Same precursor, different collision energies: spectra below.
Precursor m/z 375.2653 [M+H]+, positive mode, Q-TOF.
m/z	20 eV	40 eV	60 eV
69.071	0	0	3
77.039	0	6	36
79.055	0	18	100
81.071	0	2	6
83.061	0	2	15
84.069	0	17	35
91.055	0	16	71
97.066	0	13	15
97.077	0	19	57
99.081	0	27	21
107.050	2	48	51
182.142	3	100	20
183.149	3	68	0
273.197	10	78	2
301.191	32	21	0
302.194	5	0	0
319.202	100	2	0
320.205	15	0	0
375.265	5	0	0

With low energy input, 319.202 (C18H27N2O3+) is the prominent product ion; with high energy input, 79.055 (C6H7+) is.
Fragment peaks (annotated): 319.202 C18H27N2O3+; 301.191 C18H25N2O2+; 273.197 C17H25N2O+; 183.149 C10H19N2O+; 182.142 C10H18N2O+; 107.050 C7H7O+; 99.081 C6H11O+; 97.077 C5H9N2+
Top-ranked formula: C22H34N2O3
Which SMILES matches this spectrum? CC(C)(C)OC(C(=O)N1CCN(CC2CCOCC2)CC1)c1ccccc1
